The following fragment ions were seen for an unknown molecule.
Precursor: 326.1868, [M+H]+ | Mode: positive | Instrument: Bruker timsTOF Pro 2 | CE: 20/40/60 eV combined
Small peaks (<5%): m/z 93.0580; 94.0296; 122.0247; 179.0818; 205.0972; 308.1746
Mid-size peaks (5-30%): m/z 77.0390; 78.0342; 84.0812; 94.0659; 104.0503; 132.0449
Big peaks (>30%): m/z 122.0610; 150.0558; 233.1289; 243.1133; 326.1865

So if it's [M+H]+, the molecule itself is 326.1868 - 1.0073 = 325.1795 Da.
Taking C19H23N3O2 from the 27 candidates at 10 ppm (+1.5 ppm error, RDBE 10).
Which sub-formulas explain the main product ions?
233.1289 C13H17N2O2+, loss of C6H7N
150.0558 C8H8NO2+, loss of C11H16N2
132.0449 C8H6NO+, loss of C11H18N2O
122.0610 C7H8NO+, loss of C12H16N2O
104.0503 C7H6N+, loss of C12H18N2O2
94.0659 C6H8N+, loss of C13H16N2O2
84.0812 C5H10N+, loss of C14H14N2O2; tetrahydropyridinium (piperidine type)
78.0342 C5H4N+, loss of C14H20N2O2
77.0390 C6H5+, loss of C13H19N3O2; phenyl
Hit: 1-(3-ethoxypyridine-2-carbonyl)-N-phenylpiperidin-4-amine, C19H23N3O2, CCOc1cccnc1C(=O)N1CCC(Nc2ccccc2)CC1
